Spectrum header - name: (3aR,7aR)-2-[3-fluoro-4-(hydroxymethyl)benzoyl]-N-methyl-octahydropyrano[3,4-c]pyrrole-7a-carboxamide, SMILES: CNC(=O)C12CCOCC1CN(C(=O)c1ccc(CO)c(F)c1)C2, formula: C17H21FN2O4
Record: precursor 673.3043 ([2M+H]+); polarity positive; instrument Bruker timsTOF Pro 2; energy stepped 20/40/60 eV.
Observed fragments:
126.092	3
153.035	21
167.119	21
337.156	100
